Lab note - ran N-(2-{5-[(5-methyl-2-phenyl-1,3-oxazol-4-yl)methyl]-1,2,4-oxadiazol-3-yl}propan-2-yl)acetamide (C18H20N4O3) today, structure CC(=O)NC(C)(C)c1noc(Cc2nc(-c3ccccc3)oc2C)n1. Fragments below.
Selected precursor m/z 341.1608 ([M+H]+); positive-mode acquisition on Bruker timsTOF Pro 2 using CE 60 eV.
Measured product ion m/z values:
| m/z | rel. int. | ion |
|---|---|---|
| 172.077 | 231 | C11H10NO+ |
| 105.034 | 63 |  |
| 104.050 | 999 |  |
| 77.039 | 60 | C6H5+ |
CCS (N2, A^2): 178.2
